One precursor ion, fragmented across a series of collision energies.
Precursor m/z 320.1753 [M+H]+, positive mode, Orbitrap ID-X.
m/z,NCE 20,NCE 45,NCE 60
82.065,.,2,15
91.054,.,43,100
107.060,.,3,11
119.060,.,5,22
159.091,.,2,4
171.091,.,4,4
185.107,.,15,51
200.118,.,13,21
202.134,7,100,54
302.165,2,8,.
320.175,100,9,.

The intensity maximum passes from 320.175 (C20H22N3O+) at low energy to 91.054 (C7H7+) at high energy.
1. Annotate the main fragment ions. 202.134 C12H16N3+, 200.118 C12H14N3+, 185.107 C12H13N2+, 119.060 C7H7N2+, 91.054 C7H7+, 82.065 C5H8N+
2. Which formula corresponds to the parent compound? C20H21N3O
3. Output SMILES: C1CN(C(=O)Cc2ccccc2)CCC1c1nc2ccccc2[nH]1
